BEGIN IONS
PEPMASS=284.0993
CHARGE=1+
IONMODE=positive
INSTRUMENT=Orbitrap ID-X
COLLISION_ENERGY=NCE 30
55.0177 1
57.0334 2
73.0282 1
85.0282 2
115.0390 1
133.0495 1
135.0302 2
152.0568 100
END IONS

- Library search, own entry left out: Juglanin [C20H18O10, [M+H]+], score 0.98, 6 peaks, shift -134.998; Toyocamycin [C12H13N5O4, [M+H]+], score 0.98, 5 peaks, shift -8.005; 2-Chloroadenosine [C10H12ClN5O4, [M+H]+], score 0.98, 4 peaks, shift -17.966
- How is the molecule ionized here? [M+H]+
- Which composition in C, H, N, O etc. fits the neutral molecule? C10H13N5O5
- Which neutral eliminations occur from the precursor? C5H8O4 (an anhydropentose) to 152.0568
- Class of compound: Nucleosides, nucleotides, and analogues > Purine nucleosides
- Biosynthetic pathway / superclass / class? Carbohydrates; Nucleosides; Purine nucleos(t)ides
- Deduced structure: Nc1[nH]c(=O)nc2c1ncn2C1OC(CO)C(O)C1O
- What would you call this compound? isoguanosine
